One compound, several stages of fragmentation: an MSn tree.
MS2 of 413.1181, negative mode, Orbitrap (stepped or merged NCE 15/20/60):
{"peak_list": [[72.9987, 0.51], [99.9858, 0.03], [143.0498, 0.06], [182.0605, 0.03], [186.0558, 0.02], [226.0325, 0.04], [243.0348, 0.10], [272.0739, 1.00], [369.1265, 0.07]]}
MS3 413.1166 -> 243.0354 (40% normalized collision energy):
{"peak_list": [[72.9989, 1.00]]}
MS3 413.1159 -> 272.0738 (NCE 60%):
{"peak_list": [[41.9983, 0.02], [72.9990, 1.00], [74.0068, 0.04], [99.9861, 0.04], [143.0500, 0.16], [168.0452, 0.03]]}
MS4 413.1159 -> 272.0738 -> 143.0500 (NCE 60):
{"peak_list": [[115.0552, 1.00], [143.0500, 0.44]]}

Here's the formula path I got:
C21H21N2O5S- -(C6H7NO3)-> C15H14NO2S- -(C5H7NOS)-> C10H7O-
Adduct: [M-H]-
Formula: C21H22N2O5S
Class: Carboxylic acids and derivatives / Amino acids, peptides, and analogues
Smiles: CCOc1ccc2ccccc2c1C(=O)NC1C(=O)N2C1SC(C)(C)C2C(=O)O
Name: nafcillin
